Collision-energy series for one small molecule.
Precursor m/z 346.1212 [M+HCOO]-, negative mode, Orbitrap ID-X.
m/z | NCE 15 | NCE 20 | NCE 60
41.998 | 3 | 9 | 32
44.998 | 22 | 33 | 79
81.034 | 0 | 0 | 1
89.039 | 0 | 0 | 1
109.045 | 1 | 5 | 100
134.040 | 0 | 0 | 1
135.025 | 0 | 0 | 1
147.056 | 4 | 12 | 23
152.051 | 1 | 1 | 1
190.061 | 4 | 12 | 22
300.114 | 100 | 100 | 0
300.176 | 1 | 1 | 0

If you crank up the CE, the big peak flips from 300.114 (C16H15FN3O2-) to 109.045 (C7H6F-).
Question: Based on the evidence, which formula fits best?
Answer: C16H16FN3O2
Question: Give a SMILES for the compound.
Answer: O=C(Cc1cccc(F)c1)NC1CCc2n[nH]c(=O)cc2C1
